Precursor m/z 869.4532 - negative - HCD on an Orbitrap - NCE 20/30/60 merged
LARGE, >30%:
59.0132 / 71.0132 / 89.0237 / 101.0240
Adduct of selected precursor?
[M-H]-
Molecular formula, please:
C44H70O17
Which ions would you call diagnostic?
59.0132 = acetate or sugar cross-ring ion
What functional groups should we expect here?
alcohol; glycoside; steroid-type tetracycle
Name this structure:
17-Hydroxy sprengerinin C
Report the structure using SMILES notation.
CC1CCC2(OC1)OC1CC3C4CC=C5CC(OC6OC(CO)C(OC7OCC(O)C(O)C7O)C(O)C6OC6OC(C)C(O)C(O)C6O)CCC5(C)C4CCC3(C)C1(O)C2C
